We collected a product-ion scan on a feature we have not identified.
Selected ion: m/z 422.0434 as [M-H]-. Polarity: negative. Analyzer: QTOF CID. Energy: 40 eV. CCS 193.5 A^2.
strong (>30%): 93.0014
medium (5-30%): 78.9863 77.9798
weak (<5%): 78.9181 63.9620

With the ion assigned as [M-H]-, the free molecule has mass 422.0434 + 1.0073 = 423.0507.
The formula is C19H22BrNO3S (+0.7 ppm, RDBE 9).
Fragment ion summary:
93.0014 C2H5O2S-, loss of C17H16BrNO
78.9863 CH3O2S-, loss of C18H18BrNO
77.9798 CH2O2S-, loss of C18H19BrNO
63.9620 O2S-, loss of C19H21BrNO
Everything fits CC(NC(=O)CS(=O)(=O)CCCc1ccccc1)c1cccc(Br)c1, a C19H22BrNO3S molecule.
